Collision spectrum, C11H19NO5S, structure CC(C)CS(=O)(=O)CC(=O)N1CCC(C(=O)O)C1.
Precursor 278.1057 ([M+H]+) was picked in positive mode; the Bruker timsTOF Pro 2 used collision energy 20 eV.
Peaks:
strong (>30%): 98.0607 260.0964 278.1068
medium (5-30%): 112.0762 116.0716 140.0712 157.0751 158.0820 232.1012
weak (<5%): 114.0557 138.0555 142.0512 174.0783
Collision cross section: 161.2
